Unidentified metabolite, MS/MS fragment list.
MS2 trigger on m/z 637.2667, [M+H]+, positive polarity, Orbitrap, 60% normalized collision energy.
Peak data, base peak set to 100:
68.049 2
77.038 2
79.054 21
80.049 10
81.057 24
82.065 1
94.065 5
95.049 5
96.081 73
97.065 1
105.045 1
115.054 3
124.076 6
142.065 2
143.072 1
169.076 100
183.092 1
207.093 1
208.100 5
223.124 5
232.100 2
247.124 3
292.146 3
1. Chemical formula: C32H35F3N8OS
2. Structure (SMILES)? C12(NC=O)CC(Cn3c(C#N)cc4c(C)c(CN5CCC(Nc6nc(NC)nc7sc(CC(F)(F)F)cc67)CC5)ccc43)(C1)C2
